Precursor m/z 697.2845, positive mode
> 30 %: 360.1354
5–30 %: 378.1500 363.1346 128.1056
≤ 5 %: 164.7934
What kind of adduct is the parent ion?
[2M+Na]+
Anyone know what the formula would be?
C16H23N3O3S
Translate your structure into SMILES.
COC1CC(CN(C)S(=O)(=O)c2ccc(C#N)c(C)c2)N(C)C1
Instrument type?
Bruker timsTOF Pro 2
Which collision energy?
60 eV
Collision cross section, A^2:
245.1
